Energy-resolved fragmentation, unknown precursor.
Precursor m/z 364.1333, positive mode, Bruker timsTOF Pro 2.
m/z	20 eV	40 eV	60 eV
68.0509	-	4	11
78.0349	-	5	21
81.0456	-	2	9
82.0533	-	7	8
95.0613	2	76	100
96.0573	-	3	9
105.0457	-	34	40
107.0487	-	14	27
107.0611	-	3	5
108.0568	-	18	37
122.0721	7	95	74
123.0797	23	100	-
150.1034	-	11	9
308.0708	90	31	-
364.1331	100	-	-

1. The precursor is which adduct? [M+H]+
2. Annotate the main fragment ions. 308.0708 C13H14N3O4S+; 150.1034 C8H12N3+; 122.0721 C6H8N3+; 107.0487 C7H7O+; 105.0457 C6H5N2+
3. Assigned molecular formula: C17H21N3O4S
4. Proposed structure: CCC(C)n1ncc(NS(=O)(=O)c2ccc(C(=O)O)cc2)c1C1CC1
